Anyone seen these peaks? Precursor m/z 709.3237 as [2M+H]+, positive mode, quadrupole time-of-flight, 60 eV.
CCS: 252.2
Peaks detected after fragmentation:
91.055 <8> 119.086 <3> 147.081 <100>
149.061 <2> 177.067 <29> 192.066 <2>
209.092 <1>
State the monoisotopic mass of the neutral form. 354.1580. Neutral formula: C20H22N2O4. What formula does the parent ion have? C40H45N4O8+. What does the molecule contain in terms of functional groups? ester; methoxy; urea; benzene ring. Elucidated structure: COC(=O)c1cccc(CNC(=O)NC2CC(C)Oc3ccccc32)c1.
